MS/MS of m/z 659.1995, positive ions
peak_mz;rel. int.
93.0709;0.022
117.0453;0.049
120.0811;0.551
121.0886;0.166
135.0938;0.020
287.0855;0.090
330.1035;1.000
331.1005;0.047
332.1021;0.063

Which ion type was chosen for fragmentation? [2M+H]+
Anyone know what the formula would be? C15H15N5O2S
Tentative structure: c1(C)cccc(C)c1NS(=O)(=O)c1cccc(-n2cnnn2)c1
MS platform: Bruker timsTOF Pro 2
Which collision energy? 40 eV
CCS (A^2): 239.5
